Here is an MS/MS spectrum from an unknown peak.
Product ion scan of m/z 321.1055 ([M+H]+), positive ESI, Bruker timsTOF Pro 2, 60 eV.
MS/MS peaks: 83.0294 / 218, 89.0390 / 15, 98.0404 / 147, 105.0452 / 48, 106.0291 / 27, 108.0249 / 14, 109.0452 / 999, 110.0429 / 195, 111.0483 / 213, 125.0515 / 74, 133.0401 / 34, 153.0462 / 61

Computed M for [M+H]+: 321.1055 - 1.0073 = 320.0982
Of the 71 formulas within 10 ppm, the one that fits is C16H14F2N2O3 (+3.0 ppm, RDBE 10).
Main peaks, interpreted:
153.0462 C7H6FN2O+, loss of C9H9FO2
133.0401 C7H5N2O+, loss of C9H10F2O2
125.0515 C6H6FN2+, loss of C10H9FO3
111.0483 C6H6FN+, loss of C10H9FNO3
109.0452 C7H6F+, loss of C9H9FN2O3; fluorobenzyl
105.0452 C6H5N2+, loss of C10H10F2O3
Bond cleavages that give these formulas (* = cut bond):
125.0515 *Nc1ccc(F)c(N*)c1
109.0452 *Cc1ccc(F)cc1
Identified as methyl N-{2-fluoro-5-[2-(4-fluorophenyl)acetamido]phenyl}carbamate (C16H14F2N2O3); SMILES: c1(NC(=O)Cc2ccc(F)cc2)ccc(F)c(NC(=O)OC)c1
